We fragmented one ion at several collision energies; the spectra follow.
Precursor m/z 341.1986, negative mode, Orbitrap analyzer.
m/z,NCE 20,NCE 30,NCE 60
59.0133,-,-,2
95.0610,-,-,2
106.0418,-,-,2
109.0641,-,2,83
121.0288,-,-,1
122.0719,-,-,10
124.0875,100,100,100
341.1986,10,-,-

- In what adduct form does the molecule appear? [M-H]-
- Product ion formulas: 124.0875 C6H10N3-, 109.0641 C5H7N3-
- What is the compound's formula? C19H26N4O2
- Connectivity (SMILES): CCc1cc(NC(=O)N2CCCC2Cc2cccc(OC)c2)n(C)n1
